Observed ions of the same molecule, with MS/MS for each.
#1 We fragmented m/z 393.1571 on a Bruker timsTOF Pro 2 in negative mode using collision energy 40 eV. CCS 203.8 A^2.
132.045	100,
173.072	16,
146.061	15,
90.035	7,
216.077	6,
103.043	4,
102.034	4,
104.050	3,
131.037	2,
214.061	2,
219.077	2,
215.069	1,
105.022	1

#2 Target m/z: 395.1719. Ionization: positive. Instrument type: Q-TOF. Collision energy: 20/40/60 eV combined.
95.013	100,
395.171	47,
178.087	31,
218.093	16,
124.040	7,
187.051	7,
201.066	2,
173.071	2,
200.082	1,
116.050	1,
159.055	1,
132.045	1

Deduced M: 394.1644 from 393.1571 as [M-H]-, 394.1646 from 395.1719 as [M+H]+.
Q: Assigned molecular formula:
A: C21H22N4O4
Q: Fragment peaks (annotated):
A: from the [M+H]+ precursor, 218.093 C11H12N3O2+, 187.051 C10H7N2O2+, 178.087 C10H12NO2+, 124.040 C6H6NO2+, 95.013 C5H3O2+
Q: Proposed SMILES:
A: Cc1noc2nc(C3CC3)cc(C(=O)NC3CCN(C(=O)c4ccco4)CC3)c12
